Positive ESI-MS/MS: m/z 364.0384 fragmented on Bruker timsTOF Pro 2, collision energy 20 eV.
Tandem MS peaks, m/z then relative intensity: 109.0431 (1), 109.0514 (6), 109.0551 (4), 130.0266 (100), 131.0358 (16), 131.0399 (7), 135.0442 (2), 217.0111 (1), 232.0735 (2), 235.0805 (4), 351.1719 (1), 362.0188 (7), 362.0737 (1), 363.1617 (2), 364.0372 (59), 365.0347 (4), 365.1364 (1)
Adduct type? [M+Na]+
What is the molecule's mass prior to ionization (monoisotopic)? 341.0489
Which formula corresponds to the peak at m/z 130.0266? C6H5NNaO+
Formula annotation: C15H16ClNO4S
Detected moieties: phenol; aniline nitrogen; sulfonamide; benzene ring; aryl chloride
Structure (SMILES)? CCCOc1cc(S(=O)(=O)Nc2ccccc2O)ccc1Cl
